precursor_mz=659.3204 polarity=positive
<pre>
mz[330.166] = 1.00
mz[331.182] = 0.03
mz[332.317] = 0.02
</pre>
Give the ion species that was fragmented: [2M+H]+
Mass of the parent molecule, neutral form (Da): 329.1562
What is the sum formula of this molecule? C18H23N3OS
Instrument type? Bruker timsTOF Pro 2
Which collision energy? 20 eV
CCS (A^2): 252.2
